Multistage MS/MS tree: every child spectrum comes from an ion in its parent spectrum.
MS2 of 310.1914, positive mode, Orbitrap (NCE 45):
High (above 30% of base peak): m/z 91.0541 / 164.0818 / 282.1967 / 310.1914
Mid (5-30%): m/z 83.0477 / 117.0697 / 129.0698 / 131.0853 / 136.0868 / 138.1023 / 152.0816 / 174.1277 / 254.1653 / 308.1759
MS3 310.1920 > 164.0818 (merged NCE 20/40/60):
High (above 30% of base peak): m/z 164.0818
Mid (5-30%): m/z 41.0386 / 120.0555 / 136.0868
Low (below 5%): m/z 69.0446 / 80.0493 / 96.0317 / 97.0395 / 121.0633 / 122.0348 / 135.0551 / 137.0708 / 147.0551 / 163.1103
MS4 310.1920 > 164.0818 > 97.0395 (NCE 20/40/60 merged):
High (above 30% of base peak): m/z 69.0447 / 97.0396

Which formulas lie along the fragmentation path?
C19H24N3O+ -(C11H14)-> C8H10N3O+ -(C4H5N)-> C4H5N2O+
adduct	[M+H]+
formula	C19H23N3O
smiles	O=c1c(N2CCC(Cc3ccccc3)CC2)nccn1C1CC1
